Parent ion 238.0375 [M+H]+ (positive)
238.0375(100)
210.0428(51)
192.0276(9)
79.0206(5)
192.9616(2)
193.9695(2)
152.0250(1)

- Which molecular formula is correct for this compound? C10H8ClN3O2
- Structural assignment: O=C(O)c1cc(C2CC2)nc2c(Cl)cnn12
- MS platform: Orbitrap ID-X
- CE: 20% (normalized)
